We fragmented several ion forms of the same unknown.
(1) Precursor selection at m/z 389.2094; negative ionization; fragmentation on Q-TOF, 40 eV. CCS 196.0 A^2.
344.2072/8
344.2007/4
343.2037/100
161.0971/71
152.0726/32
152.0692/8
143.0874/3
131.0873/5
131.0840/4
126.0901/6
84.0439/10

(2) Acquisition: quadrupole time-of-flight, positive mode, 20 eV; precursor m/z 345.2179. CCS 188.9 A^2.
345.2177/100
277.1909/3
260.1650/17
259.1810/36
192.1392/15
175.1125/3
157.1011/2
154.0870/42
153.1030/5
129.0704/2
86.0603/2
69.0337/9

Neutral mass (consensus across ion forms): 344.2112 from 389.2094 as [M+HCOO]-; 344.2106 from 345.2179 as [M+H]+
- Which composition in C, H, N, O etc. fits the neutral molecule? C20H28N2O3
- Fragment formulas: from the [M+H]+ precursor, 260.1650 C16H22NO2+; 259.1810 C16H23N2O+; 192.1392 C12H18NO+; 154.0870 C8H12NO2+; 69.0337 C4H5O+
- Identify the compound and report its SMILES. O=C(CCCNC(=O)C1CC1)NCC1(c2ccccc2)CCOCC1
